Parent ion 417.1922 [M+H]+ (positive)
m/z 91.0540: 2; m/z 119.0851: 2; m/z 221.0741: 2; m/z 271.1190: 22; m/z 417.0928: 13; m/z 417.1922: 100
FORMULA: C24H24N4O3
SMILES: CCC(C(=O)Nc1cc(-c2cn3nc(OC)ccc3n2)ccc1OC)c1ccccc1
INSTRUMENT: Orbitrap ID-X
COLLISION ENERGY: NCE 20
